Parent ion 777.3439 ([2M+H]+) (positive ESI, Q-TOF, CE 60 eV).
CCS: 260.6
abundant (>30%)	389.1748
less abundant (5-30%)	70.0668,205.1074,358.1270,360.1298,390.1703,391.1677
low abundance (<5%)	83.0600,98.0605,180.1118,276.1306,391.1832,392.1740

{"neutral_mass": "388.1666", "formula": "C20H25ClN4O2", "precursor_ion": "C40H51Cl2N8O4+", "diagnostic_ions": "70.0668 = pyrrolinium (proline/pyrrolidine immonium)", "smiles": "c1(C2C(C(=O)NCC(C)(C)c3cccc(Cl)c3)CC(=O)N2C)nccn1C"}
